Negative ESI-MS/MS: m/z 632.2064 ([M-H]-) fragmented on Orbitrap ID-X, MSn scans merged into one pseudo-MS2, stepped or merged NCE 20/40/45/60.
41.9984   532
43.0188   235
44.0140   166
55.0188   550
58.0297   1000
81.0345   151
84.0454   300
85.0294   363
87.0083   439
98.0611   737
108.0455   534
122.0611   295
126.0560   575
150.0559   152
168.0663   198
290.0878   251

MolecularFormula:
C23H39NO19
Major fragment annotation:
126.0560 C6H8NO2-; 98.0611 C5H8NO-; 58.0297 C2H4NO-
What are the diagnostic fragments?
41.9984 = cyanate
Superclass/class:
Lipids and lipid-like molecules > Fatty Acyls
What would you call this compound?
3'-Sialyllactose
What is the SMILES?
OCC1OC(OC(C(O)CO)C(O)C(O)C=O)C(O)C(OC2(C(=O)O)CC(O)C(NC(C)=O)C(C(O)C(O)CO)O2)C1O
